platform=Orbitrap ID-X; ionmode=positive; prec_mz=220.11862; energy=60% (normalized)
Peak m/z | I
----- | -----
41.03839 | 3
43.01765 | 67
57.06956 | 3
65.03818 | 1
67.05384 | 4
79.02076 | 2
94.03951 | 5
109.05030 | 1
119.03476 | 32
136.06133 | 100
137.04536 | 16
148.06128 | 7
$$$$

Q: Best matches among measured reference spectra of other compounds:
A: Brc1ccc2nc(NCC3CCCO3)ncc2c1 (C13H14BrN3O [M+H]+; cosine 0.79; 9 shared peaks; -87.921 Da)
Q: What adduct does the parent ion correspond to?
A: [M+H]+
Q: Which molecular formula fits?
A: C10H13N5O
Q: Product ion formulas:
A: 148.06128 C6H6N5+; 136.06133 C5H6N5+; 119.03476 C5H3N4+; 67.05384 C5H7+
Q: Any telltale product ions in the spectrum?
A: 136.06133 = protonated adenine
Q: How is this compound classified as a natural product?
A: Alkaloids > Pseudoalkaloids > Purine alkaloids
Q: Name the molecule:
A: trans-Zeatin
Q: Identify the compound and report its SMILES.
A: OCC(C)=CCNc1ncnc2nc[nH]c12
Q: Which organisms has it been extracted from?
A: Zea mays, Solanum lycopersicum, among others
